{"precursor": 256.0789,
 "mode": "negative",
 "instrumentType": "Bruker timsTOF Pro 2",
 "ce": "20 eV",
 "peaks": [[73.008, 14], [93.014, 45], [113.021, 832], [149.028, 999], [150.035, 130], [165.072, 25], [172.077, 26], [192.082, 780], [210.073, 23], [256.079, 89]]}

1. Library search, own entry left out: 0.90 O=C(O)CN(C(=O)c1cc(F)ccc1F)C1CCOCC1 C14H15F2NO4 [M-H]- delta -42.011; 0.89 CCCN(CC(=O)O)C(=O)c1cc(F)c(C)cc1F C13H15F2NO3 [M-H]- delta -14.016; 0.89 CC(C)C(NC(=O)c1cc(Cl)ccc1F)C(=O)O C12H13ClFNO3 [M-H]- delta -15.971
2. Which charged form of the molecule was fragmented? [M-H]-
3. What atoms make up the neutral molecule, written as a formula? C12H13F2NO3
4. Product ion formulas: 192.082 C11H11FNO-, 149.028 C8H4FNO-, 113.021 C6H3F2-, 93.014 C6H2F-
5. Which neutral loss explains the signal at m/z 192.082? CHFO2
6. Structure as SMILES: c1ccc(F)c(F)c1C(=O)N(CCC)CC(=O)O
